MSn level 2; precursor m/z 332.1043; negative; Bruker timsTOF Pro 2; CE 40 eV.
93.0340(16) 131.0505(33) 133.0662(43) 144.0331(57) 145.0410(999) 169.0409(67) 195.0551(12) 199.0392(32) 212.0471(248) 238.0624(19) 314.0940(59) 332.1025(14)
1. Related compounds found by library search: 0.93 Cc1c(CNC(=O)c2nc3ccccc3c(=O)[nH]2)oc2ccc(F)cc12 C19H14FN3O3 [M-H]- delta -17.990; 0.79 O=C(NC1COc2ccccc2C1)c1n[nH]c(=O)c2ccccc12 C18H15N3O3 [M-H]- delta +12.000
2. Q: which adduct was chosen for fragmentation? [M-H]-
3. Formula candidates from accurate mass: C19H15N3O3 (+0.7 ppm), C10H25FN3O2PS2 (+1.8 ppm), C8H18ClF2N7O3 (-3.6 ppm), C10H21ClFN3O6 (+3.9 ppm), C10H22Cl2FN5O2 (-5.7 ppm); 69 CHNOPSFCl formulas within 10 ppm
4. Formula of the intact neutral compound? C19H15N3O3
5. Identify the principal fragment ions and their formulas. 314.0940 C19H12N3O2-; 145.0410 C8H5N2O-; 144.0331 C8H4N2O-; 133.0662 C9H9O-; 131.0505 C9H7O-
6. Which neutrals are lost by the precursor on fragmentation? H2O (water) to 314.0940
7. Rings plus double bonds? 14
8. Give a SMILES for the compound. Cc1c(CNC(=O)c2nc3ccccc3c(=O)[nH]2)oc2ccccc12
9. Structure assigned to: N-[(3-methyl-1-benzofuran-2-yl)methyl]-4-oxo-3,4-dihydroquinazoline-2-carboxamide
